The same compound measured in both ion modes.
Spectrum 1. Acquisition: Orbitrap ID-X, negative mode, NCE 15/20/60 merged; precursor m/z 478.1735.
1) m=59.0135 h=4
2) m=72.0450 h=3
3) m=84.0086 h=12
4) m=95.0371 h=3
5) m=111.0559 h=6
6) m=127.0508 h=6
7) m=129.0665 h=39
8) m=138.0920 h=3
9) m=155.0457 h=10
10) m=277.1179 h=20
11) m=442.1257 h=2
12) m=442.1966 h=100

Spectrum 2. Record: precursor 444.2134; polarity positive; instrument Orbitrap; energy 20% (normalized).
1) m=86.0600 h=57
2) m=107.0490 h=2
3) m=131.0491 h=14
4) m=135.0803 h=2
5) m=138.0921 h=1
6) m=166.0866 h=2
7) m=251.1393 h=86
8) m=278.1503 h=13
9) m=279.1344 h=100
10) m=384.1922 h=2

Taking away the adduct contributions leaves 443.2041 from 478.1735 as [M+Cl]-, 443.2061 from 444.2134 as [M+H]+.
Question: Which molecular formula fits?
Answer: C23H29N3O6
Question: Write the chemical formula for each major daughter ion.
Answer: from the [M+H]+ precursor, 279.1344 C14H19N2O4+, 278.1503 C14H20N3O3+, 251.1393 C13H19N2O3+, 131.0491 C9H7O+, 86.0600 C4H8NO+
Question: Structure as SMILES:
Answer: Cc1cc(C(C(=O)N2CC(O)CC2C(=O)NC(CC(=O)O)c2ccccc2)C(C)C)on1
Question: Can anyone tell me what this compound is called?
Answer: VHL Ligand 8
